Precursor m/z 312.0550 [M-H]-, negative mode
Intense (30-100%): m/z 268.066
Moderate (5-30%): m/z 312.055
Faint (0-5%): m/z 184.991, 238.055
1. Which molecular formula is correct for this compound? C13H15NO6S
2. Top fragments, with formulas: 268.066 C12H14NO4S-; 238.055 C11H12NO3S-
3. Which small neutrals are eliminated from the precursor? CO2 (carbon dioxide) to 268.066
4. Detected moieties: carboxylic acid; sulfonamide; benzene ring; pyrrolidine
5. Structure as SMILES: C(=O)(O)C1CN(S(=O)(=O)c2cccc3c2OCO3)CC1C
6. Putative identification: rac-(3R,4R)-1-(1,3-dioxaindane-4-sulfonyl)-4-methylpyrrolidine-3-carboxylic acid
7. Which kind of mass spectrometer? Bruker timsTOF Pro 2
8. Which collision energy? 20 eV
9. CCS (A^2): 161.7
